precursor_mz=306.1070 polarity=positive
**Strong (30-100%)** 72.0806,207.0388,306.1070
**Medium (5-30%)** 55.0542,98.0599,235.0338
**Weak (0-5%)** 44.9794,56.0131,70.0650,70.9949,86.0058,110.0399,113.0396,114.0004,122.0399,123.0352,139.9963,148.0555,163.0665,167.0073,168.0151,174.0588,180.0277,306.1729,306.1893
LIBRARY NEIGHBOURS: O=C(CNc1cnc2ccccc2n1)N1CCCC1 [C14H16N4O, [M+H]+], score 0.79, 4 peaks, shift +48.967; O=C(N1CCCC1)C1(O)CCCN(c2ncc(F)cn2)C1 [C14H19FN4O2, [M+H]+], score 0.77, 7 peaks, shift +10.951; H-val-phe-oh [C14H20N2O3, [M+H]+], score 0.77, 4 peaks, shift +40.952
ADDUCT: [M+H]+
NEUTRAL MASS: 305.0998
CANDIDATE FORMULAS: C15H16FN3OS (-0.3 ppm), C7H18ClF2N7S (-1.2 ppm), C8H20ClN3O7 (+2.4 ppm), C17H20ClNS (-2.5 ppm), C18H15N3S (+3.5 ppm); 21 CHNOPSFCl formulas within 5 ppm
FORMULA: C15H16FN3OS
FRAGMENTS: 235.0338 C11H8FN2OS+, 207.0388 C10H8FN2S+, 98.0599 C5H8NO+, 72.0806 C4H10N+, 55.0542 C4H7+
NEUTRAL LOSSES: C4H9N (pyrrolidine) to 235.0338
SMILES: O=C(Cc1csc(Nc2ccc(F)cc2)n1)N1CCCC1
INSTRUMENT: Orbitrap ID-X, MSn scans merged into one pseudo-MS2
COLLISION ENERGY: stepped or merged NCE 20/40/45/60
